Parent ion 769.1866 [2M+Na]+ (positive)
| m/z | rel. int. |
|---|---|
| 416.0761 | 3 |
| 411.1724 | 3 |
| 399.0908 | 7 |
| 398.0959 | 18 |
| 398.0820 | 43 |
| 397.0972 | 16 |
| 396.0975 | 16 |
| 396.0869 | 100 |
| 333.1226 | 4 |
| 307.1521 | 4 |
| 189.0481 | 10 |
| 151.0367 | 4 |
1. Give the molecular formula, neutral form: C19H17ClFN3O2
2. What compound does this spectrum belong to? N-[2-(4-chlorophenyl)-3-hydroxypropyl]-3-(2-fluorophenyl)-1H-pyrazole-4-carboxamide
3. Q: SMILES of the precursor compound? c1[nH]nc(-c2ccccc2F)c1C(=O)NCC(CO)c1ccc(Cl)cc1
4. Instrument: Bruker timsTOF Pro 2
5. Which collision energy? 60 eV
6. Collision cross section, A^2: 272.8
